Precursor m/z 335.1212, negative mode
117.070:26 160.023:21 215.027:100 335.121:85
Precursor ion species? [M-H]-
Calculate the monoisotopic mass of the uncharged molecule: 336.1296
Provide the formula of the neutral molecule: C20H20N2OS
Precursor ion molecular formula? C20H19N2OS-
Functional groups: amide, benzene ring, pyridine, thiophene
Annotated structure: CCC(C(=O)NCc1ccnc(-c2cccs2)c1)c1ccccc1
Which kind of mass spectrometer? Orbitrap ID-X, MSn scans merged into one pseudo-MS2
Energy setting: NCE 20/30/40/60 merged
